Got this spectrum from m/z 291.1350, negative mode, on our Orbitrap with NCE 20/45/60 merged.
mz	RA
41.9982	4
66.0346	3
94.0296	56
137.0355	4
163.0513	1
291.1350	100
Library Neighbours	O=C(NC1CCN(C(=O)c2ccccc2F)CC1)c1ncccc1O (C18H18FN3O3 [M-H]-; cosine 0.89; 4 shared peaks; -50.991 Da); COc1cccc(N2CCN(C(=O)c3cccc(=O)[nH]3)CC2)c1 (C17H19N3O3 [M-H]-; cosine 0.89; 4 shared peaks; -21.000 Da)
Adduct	[M-H]-
Formula	C15H20N2O4
Precursor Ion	C15H19N2O4-
Smiles	O=C(NC1CCOC2(CCOCC2)C1)c1cncc(O)c1
